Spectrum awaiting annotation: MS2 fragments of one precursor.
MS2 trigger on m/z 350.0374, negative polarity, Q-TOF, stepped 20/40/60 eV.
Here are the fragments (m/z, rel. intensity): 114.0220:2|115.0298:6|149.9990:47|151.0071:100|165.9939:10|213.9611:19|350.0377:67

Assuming [M-H]-, subtracting the adduct gives 350.0374 + 1.0073 = 351.0447 Da for the neutral.
Of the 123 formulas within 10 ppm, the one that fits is C15H14ClN3O3S (+0.7 ppm, RDBE 10).
How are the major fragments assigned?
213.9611 C7H3ClN2O2S-, loss of C8H10NO
151.0071 C7H4ClN2-, loss of C8H9NO3S
115.0298 C7H3N2-, loss of C8H10ClNO3S
Result: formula C15H14ClN3O3S, SMILES COCc1cccc(NS(=O)(=O)c2c[nH]c3ncc(Cl)cc23)c1
